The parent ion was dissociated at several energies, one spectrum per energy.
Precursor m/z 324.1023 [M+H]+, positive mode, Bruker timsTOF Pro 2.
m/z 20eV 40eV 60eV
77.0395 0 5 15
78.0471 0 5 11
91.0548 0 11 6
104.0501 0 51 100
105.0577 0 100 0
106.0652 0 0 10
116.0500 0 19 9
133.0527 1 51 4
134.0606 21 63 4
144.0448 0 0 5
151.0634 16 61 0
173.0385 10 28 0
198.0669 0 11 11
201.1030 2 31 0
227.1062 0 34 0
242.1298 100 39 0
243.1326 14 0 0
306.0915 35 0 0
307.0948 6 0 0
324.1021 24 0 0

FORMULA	C14H17N3O4S
SMILES	CCn1cc(S(=O)(=O)N(C)c2ccccc2C(=O)O)nc1C
